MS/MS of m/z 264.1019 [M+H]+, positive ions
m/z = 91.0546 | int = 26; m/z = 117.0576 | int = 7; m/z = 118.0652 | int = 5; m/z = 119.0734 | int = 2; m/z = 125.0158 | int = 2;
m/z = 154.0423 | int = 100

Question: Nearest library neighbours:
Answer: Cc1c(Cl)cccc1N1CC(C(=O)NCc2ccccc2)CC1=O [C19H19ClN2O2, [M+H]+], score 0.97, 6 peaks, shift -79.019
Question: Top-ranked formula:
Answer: C12H14ClN5
Question: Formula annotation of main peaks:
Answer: 154.0423 C8H9ClN+, 117.0576 C8H7N+, 91.0546 C7H7+
Question: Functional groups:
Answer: aniline nitrogen; benzene ring; aryl chloride
Question: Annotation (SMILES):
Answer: Cc1cccc(Cl)c1NCc1nnnn1C1CC1
Question: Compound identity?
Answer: 2-chloro-N-[(1-cyclopropyl-1H-1,2,3,4-tetrazol-5-yl)methyl]-6-methylaniline
Question: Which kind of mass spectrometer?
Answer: Bruker timsTOF Pro 2
Question: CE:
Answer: 40 eV
